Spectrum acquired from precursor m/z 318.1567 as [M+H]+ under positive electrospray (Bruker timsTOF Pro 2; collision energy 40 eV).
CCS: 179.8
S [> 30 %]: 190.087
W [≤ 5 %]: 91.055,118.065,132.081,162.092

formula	C15H19N5O3
smiles	CN(Cc1n[nH]c(=O)[nH]1)C(=O)c1ccc(N2CCOCC2)cc1
